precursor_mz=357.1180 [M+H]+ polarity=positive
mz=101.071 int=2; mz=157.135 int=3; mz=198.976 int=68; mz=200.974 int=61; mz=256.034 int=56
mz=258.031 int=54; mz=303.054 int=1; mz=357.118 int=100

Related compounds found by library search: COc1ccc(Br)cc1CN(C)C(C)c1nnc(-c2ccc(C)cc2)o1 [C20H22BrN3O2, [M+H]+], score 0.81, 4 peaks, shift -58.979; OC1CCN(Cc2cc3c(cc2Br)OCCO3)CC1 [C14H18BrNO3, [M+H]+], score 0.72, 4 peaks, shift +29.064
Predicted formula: C16H25BrN2O2
Determine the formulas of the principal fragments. 256.034 C11H15BrNO+; 198.976 C8H8BrO+
Report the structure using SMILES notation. COc1ccc(Br)cc1CN(C)C(C)C(=O)NC(C)(C)C
Instrument: Bruker timsTOF Pro 2
Which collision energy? 20 eV
Collision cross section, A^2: 178.7
